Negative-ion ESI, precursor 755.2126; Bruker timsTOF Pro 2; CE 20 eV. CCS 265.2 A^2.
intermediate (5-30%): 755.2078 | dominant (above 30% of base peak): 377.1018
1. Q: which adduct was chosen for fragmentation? [2M-H]-
2. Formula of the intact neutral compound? C17H19ClN4O4
3. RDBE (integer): 10
